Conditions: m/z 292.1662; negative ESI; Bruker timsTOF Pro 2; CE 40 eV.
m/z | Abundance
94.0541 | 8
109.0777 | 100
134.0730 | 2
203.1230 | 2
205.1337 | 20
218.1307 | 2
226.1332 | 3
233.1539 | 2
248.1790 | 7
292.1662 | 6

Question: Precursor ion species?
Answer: [M-H]-
Question: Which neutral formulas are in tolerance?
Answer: C15H23N3O3 (-1.6 ppm), C15H26ClF2N (+4.4 ppm), C13H22F3N3O (+6.8 ppm), C14H28ClNO3 (-7.8 ppm); 13 CHNOPSFCl formulas within 10 ppm
Question: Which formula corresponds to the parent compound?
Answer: C15H23N3O3
Question: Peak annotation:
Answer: 205.1337 C12H17N2O-, 109.0777 C6H9N2-, 94.0541 C5H6N2-
Question: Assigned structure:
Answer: Cn1nc(C)c(C(=O)N2CCCC(CCC(=O)O)C2)c1C
